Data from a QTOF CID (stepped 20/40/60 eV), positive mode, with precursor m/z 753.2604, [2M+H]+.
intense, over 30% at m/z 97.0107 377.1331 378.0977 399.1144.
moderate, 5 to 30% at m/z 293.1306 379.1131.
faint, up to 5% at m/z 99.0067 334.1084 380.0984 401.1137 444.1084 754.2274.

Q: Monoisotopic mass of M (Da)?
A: 376.1257
Q: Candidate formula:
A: C19H21FN2O3S
Q: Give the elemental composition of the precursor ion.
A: C38H43F2N4O6S2+
Q: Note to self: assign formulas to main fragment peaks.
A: 377.1331 C19H22FN2O3S+, 97.0107 C5H5S+
Q: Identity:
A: 1-(2-fluorophenyl)-N-(2-methoxyethyl)-5-oxo-N-[(thiophen-2-yl)methyl]pyrrolidine-3-carboxamide
Q: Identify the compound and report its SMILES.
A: COCCN(Cc1cccs1)C(=O)C1CC(=O)N(c2ccccc2F)C1
